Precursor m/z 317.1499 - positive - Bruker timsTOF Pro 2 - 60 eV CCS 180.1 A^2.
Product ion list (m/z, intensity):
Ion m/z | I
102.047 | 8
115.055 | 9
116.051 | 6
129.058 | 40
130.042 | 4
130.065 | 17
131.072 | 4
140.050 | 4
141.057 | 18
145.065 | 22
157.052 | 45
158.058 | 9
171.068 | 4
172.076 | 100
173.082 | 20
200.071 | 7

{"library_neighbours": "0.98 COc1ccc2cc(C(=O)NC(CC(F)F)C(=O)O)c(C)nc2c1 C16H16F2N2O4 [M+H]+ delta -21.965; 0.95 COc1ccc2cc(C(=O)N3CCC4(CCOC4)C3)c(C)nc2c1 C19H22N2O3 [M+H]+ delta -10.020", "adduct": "[M+H]+", "neutral_mass": "316.1423", "formula": "C17H20N2O4", "precursor_ion": "C17H21N2O4+", "fragments": "200.071 C12H10NO2+, 172.076 C11H10NO+, 157.052 C10H7NO+, 141.057 C10H7N+, 129.058 C9H7N+", "smiles": "Cc1nc2cc(OC)ccc2cc1C(=O)NC(C(=O)O)C(C)C"}
